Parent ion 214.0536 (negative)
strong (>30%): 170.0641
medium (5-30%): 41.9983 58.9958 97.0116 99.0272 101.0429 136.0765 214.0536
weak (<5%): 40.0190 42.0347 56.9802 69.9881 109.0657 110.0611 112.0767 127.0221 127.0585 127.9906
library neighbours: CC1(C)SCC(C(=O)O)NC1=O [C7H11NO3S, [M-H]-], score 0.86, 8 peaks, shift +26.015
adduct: [M-H]-
neutral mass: 215.0616
formula: C9H13NO3S
diagnostic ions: 41.9983 = cyanate
name: (8S)-10-OXO-6-THIA-9-AZASPIRO[4.5]DECANE-8-CARBOXYLIC ACID
smiles: S1CC(C(=O)O)NC(=O)C12CCCC2
instrument: Orbitrap ID-X, MSn scans merged into one pseudo-MS2
collision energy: NCE 20/30/40/60 merged
